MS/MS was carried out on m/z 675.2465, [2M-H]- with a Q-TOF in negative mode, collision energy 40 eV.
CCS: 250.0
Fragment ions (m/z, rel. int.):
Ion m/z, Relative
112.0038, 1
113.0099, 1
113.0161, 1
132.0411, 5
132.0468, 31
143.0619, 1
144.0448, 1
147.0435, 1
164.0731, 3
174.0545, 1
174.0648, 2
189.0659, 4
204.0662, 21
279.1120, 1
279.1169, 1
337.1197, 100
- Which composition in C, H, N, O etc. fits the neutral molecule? C19H18N2O4
- Output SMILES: N#CCc1ccc(OCC(=O)NC(Cc2ccccc2)C(=O)O)cc1
